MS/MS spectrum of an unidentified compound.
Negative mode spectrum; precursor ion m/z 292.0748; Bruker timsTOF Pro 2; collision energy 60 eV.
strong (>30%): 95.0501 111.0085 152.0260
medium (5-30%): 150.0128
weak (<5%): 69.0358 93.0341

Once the [M-H]- adduct is accounted for, M = 292.0748 + 1.0073 = 293.0821 Da.
Elemental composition C15H16ClNO3 (+0.7 ppm, RDBE 8), picked from 42 formulas within 10 ppm.
Key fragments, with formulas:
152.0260 C8H7ClN-, loss of C7H8O3
150.0128 C8H5ClN-, loss of C7H10O3
111.0085 C5H3O3-, loss of C10H12ClN
95.0501 C6H7O-, loss of C9H8ClNO2
69.0358 C4H5O-, loss of C11H10ClNO2
Fragment-to-structure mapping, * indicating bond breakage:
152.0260 *N1CCc2ccc(Cl)cc21
150.0128 *N1CCc2ccc(Cl)cc21
This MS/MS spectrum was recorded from O=C(CC1(C(=O)O)CCC1)N1CCc2ccc(Cl)cc21, which has the formula C15H16ClNO3.
